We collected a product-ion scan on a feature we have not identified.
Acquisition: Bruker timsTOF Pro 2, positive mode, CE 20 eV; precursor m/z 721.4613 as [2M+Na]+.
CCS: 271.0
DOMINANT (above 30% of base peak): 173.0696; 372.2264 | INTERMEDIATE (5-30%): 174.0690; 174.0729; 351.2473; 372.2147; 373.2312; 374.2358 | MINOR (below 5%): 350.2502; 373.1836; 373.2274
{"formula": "C19H31N3O3", "name": "5-[({[1-(hydroxymethyl)cyclobutyl](oxan-4-yl)methyl}amino)methyl]-N,N-dimethyl-1H-pyrrole-2-carboxamide", "smiles": "CN(C)C(=O)c1ccc(CNC(C2CCOCC2)C2(CO)CCC2)[nH]1"}
